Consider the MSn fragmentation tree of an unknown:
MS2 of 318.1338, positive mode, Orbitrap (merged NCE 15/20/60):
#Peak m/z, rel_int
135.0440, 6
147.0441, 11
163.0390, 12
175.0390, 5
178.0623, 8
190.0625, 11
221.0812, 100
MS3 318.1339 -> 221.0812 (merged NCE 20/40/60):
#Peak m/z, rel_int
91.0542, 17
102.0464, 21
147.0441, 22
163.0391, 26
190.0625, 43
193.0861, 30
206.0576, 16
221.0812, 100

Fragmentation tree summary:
C17H20NO5+ -(C5H7NO)-> C12H13O4+
- Adduct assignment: [M+H]+
- Molecular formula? C17H19NO5
- Compound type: Cinnamic acids and derivatives
- Biosynthetic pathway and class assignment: Alkaloids; Lysine alkaloids
- What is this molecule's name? Piperlongumine
- Which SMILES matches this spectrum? O=C(C=Cc1cc(OC)c(OC)c(OC)c1)N1CCC=CC1=O
- Literature-reported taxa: Piper tuberculatum, Piper swartzianum, Piper sylvaticum, Piper retrofractum, among others
